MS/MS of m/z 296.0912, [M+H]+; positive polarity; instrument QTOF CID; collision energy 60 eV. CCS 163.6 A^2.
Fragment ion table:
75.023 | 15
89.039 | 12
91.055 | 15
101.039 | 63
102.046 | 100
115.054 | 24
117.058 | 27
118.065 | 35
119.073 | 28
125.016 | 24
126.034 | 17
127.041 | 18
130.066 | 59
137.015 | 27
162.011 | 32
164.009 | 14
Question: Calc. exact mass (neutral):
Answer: 295.0836
Question: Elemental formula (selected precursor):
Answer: C12H15ClN5O2+
Question: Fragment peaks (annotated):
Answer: 162.011 C9H5ClN+, 130.066 C9H8N+, 118.065 C8H8N+, 102.046 C8H6+, 101.039 C8H5+
Question: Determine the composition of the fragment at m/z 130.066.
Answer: C9H8N+
Question: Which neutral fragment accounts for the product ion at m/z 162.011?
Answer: C3H10N4O2
Question: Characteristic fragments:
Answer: 125.016 = chlorobenzyl, 91.055 = benzyl/tropylium
Question: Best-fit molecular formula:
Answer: C12H14ClN5O2
Question: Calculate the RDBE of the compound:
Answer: 8
Question: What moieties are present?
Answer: amide; methoxy; benzene ring; aryl chloride
Question: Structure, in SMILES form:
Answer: COC(CNC(=O)Cn1cnnn1)c1cccc(Cl)c1
